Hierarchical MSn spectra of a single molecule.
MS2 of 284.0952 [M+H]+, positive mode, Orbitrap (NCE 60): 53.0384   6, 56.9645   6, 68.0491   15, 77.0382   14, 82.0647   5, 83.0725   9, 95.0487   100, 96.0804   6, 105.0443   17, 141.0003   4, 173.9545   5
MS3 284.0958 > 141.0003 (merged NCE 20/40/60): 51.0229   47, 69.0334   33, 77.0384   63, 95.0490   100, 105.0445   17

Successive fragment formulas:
C13H18NO4S+ -(C7H13NO2)-> C6H5O2S+
formula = C13H17NO4S
smiles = O=C(O)CC1CCCN(S(=O)(=O)c2ccccc2)C1
